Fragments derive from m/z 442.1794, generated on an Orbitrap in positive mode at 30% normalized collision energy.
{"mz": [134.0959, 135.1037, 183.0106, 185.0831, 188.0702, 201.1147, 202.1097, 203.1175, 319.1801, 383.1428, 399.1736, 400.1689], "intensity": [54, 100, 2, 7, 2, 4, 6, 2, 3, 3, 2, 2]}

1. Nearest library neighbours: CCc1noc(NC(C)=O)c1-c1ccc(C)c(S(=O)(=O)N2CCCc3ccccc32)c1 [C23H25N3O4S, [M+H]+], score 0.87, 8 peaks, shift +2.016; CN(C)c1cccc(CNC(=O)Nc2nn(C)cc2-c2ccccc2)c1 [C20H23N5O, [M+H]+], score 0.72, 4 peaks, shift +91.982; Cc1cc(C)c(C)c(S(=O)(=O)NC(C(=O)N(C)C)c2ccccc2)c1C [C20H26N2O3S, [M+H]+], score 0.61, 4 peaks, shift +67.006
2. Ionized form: [M+H]+
3. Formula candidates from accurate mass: C23H27N3O4S (-0.2 ppm), C31H23NO2 (-1.7 ppm), C16H24F5N7S (-2.9 ppm), C20H25F6NO3 (-3.9 ppm), C13H28ClF4N7OS (+4.7 ppm); 94 CHNOPSFCl formulas within 5 ppm
4. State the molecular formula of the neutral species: C23H27N3O4S
5. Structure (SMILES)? CCc1noc(NC(C)=O)c1-c1ccc(C)c(S(=O)(=O)Nc2c(C)cc(C)cc2C)c1
6. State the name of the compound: N-(3-ETHYL-4-{4-METHYL-3-[(2,4,6-TRIMETHYLPHENYL)SULFAMOYL]PHENYL}-1,2-OXAZOL-5-YL)ACETAMIDE
